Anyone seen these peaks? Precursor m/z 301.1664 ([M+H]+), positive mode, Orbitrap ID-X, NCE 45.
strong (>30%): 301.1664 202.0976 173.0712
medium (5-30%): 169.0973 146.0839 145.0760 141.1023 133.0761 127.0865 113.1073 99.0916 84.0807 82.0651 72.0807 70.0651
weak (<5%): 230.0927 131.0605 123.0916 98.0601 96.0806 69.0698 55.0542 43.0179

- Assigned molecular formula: C16H20N4O2
- Which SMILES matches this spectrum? Cc1nc2ccccc2n1CC(=O)N1CC(=O)NCC1(C)C
